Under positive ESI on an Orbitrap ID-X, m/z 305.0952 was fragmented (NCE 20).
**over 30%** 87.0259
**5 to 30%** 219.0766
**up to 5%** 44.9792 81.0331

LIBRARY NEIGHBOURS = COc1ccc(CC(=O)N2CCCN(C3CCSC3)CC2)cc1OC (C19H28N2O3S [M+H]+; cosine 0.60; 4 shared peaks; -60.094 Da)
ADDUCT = [M+H]+
CANDIDATE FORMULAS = C15H16N2O3S (-0.8 ppm), C13H18FO5P (+1.1 ppm), C12H17FN2O4S (-4.5 ppm); 32 CHNOPSFCl formulas within 5 ppm
FORMULA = C15H16N2O3S
RDBE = 9
SMILES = O=C(NCc1ccco1)c1ccnc(OC2CCSC2)c1
